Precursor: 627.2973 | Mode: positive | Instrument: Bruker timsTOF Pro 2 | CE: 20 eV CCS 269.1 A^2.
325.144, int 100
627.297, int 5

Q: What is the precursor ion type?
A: [2M+Na]+
Q: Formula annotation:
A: C16H19FN4O
